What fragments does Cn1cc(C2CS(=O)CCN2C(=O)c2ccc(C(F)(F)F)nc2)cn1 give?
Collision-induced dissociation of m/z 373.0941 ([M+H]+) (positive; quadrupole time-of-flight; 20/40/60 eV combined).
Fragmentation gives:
107.0607 9
108.0691 8
109.0747 41
112.0210 6
138.0263 10
146.0213 72
157.0443 10
170.0509 6
174.0167 100
174.0216 21
176.0335 9
182.0745 6
189.9958 6
203.0423 47
297.0976 10
373.0946 72
CCS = 192.8
